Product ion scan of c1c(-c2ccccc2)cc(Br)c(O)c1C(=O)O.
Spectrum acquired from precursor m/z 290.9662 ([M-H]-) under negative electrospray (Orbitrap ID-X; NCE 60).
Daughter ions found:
65.003 8
78.918 100 Br-
139.055 10 C11H7-
141.034 9
167.050 23 C12H7O-
